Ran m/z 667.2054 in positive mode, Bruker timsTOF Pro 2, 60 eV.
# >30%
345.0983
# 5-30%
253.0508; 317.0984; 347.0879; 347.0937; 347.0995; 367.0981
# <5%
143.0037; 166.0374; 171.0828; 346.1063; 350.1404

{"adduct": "[2M+Na]+", "formula": "C16H19ClN2O3", "smiles": "O=C1C(O)CCCCN1CC(=O)N1CCc2cc(Cl)ccc21", "name": "1-[2-(5-chloro-2,3-dihydro-1H-indol-1-yl)-2-oxoethyl]-3-hydroxyazepan-2-one"}
